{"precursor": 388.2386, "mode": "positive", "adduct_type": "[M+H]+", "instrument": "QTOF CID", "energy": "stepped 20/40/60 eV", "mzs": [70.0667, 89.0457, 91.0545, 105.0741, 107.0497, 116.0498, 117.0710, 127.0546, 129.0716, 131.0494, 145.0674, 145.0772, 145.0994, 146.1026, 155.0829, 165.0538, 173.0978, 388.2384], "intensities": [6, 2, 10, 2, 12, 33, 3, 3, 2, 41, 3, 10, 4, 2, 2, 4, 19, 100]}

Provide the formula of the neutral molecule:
C25H29N3O
Fragment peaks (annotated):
173.0978 C12H13O+, 131.0494 C9H7O+, 116.0498 C8H6N+
Identify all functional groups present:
secondary amine; tertiary amine; nitrile; benzene ring; piperidine
SMILES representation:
N#Cc1cccc(CN2CCC(NC3CC4(CCC4)Oc4ccccc43)CC2)c1
